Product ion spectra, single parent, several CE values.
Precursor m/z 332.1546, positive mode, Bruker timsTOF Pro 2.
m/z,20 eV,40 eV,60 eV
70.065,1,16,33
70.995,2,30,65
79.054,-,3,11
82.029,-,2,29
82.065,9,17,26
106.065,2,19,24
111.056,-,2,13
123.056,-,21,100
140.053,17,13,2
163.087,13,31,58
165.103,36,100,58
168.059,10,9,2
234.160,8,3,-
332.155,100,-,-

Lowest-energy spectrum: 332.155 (C16H22N5OS+) on top. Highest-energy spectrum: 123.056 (C6H7N2O+) on top.
ADDUCT: [M+H]+
FORMULA: C16H21N5OS
SMILES: c1cnc(N2CCCC2)c(OC2CCN(Cc3csnn3)C2)c1
